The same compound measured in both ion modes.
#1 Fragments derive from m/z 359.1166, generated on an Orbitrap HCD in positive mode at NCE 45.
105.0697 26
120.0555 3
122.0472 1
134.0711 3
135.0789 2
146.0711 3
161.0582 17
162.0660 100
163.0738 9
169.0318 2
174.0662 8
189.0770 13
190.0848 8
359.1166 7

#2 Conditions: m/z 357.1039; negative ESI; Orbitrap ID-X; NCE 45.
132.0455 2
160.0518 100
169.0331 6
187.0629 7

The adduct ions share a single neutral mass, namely 358.1093 from 359.1166 as [M+H]+; 358.1112 from 357.1039 as [M-H]-.
- Top-ranked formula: C17H18N4O3S
- Propose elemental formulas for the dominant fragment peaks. from the [M-H]- precursor, 187.0629 C9H7N4O-, 169.0331 C8H9O2S-, 160.0518 C8H6N3O-
- Compound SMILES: CCc1ccccc1S(=O)(=O)N1CCc2nc3cc[nH]n3c(=O)c2C1
